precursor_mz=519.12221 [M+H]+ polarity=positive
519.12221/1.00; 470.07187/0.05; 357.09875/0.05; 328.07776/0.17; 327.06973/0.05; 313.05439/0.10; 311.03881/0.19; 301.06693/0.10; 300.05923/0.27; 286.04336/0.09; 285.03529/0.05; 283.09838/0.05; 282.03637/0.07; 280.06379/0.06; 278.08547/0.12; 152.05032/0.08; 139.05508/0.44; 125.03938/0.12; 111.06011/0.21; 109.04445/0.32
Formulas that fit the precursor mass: C16H18F3N10O5P (-0.4 ppm), C27H20ClFN4O4 (-1.5 ppm), C19H26N4O9S2 (+1.6 ppm); 304 CHNOPSFCl formulas within 5 ppm. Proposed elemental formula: C27H20ClFN4O4. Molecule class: Organoheterocyclic compounds / Benzazepines. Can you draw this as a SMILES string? COc1cc(Nc2ncc3c(n2)-c2ccc(Cl)cc2C(c2c(F)cccc2OC)=NC3)ccc1C(=O)O. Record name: Alisertib. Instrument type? Orbitrap ID-X. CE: NCE 20/45/60 merged.
